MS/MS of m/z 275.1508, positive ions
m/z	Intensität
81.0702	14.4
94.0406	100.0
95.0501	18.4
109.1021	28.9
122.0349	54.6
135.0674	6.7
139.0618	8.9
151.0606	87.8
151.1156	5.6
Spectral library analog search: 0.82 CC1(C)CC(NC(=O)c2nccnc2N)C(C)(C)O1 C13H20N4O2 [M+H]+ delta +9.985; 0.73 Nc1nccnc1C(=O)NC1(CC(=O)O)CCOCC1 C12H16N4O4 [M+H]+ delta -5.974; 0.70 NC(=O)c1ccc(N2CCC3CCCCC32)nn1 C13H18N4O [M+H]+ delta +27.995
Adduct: [M+H-H2O]+
Possible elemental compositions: C14H20N4O3 (+1.9 ppm), C8H21N8O2P (+5.4 ppm), C12H17FN8 (-6.6 ppm); 14 CHNOPSFCl formulas within 10 ppm
Suggest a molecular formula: C14H20N4O3
Predicted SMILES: Nc1nccnc1C(=O)NCC(C(=O)O)C1CCCCC1
Instrument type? Bruker timsTOF Pro 2
Energy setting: stepped 20/40/60 eV
CCS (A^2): 167.9
